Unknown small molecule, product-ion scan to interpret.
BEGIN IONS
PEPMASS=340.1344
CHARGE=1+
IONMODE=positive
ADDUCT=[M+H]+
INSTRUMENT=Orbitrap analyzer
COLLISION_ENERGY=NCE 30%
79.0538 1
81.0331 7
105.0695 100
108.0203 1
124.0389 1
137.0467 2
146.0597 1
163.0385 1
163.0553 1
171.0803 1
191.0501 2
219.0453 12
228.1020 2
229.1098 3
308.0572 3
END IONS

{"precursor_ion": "C20H19FNO3+", "fragments": "219.0453 C12H8FO3+; 105.0695 C8H9+; 81.0331 C5H5O+", "formula": "C20H18FNO3", "groups": "amide, benzene ring, furan, aryl fluoride", "smiles": "Cc1ccc(CNC(=O)c2ccc(COc3ccc(F)cc3)o2)cc1"}
